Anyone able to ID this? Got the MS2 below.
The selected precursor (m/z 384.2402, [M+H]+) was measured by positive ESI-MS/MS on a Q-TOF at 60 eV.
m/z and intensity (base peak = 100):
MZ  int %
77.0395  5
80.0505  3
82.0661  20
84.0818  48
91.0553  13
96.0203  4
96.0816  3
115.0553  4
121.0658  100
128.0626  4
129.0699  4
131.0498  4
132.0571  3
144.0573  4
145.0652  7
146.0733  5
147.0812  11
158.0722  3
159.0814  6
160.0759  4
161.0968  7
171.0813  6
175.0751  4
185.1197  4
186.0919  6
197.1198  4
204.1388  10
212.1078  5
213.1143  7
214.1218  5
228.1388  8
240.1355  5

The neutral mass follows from [M+H]+ as 384.2402 - 1.0073 = 383.2329 Da.
Considering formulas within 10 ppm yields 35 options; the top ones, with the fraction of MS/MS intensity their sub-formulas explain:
C18H30FN5O3 -0.9 ppm, 89%
C21H29N5O2 +2.1 ppm, 100%
C19H34N3O3P -2.2 ppm, 90%
C21H34FNO2S +9.1 ppm, 90%
In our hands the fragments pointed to C21H29N5O2: +2.1 ppm, RDBE 10.
Assigned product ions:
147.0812 C10H11O+, loss of C11H19N5O
121.0658 C8H9O+, loss of C13H21N5O; methoxybenzyl
91.0553 C7H7+, loss of C14H23N5O2; benzyl/tropylium
84.0818 C5H10N+, loss of C16H20N4O2; tetrahydropyridinium (piperidine type)
82.0661 C5H8N+, loss of C16H22N4O2
Matched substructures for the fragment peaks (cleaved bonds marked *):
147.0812 *CC(*)Cc1ccc(OC)cc1
121.0658 *Cc1ccc(OC)cc1
91.0553 *Cc1ccc(*)cc1
84.0818 *C1CCNCC1
The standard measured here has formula C21H29N5O2 and structure COc1ccc(CC2CCCCN2C(=O)c2cn(C3CCNCC3)nn2)cc1.
